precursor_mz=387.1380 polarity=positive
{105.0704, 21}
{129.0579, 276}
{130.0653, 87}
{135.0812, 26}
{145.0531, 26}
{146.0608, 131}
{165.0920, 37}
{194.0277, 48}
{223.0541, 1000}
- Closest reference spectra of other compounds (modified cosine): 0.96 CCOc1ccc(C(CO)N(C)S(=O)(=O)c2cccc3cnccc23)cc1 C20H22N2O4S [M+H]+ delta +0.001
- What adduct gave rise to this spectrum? [M+H]+
- Candidate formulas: C13H22N8O2S2 (0.0 ppm), C20H22N2O4S (+1.8 ppm), C17H20F6O3 (-2.4 ppm), C18H27O5PS (-2.5 ppm); 142 CHNOPSFCl formulas within 10 ppm
- So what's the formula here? C20H22N2O4S
- What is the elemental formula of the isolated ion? C20H23N2O4S+
- Assign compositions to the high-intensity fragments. 146.0608 C9H8NO+; 130.0653 C9H8N+; 129.0579 C9H7N+
- Functional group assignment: methoxy, sulfonamide, benzene ring, pyridine
- Proposed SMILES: COCC(c1ccc(OC)cc1)N(C)S(=O)(=O)c1cccc2cnccc12
- MS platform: Bruker timsTOF Pro 2
- Collision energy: 40 eV
- CCS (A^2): 191.2
